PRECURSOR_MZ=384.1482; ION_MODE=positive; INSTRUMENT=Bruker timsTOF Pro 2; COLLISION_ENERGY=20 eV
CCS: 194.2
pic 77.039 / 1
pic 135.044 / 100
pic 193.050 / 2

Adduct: [M+H]+
Neutral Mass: 383.1403
Formula: C18H25NO6S
Name: [(1,1-dioxo-1lambda6-thiolan-3-yl)(2-methylpropyl)carbamoyl]methyl 2-hydroxy-5-methylbenzoate
Smiles: c1(C(=O)OCC(=O)N(CC(C)C)C2CCS(=O)(=O)C2)cc(C)ccc1O
